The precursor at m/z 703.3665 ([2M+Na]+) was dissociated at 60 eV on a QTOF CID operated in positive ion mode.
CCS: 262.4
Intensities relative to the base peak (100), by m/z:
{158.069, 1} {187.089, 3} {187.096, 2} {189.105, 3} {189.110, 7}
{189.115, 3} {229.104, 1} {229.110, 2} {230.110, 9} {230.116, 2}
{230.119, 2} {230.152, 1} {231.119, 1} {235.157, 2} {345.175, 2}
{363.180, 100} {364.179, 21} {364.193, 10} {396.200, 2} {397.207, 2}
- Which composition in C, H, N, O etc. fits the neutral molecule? C19H24N4O2
- Output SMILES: O=C(COc1ccc2c(c1)CCC2)NCc1nnc2n1CCCCC2
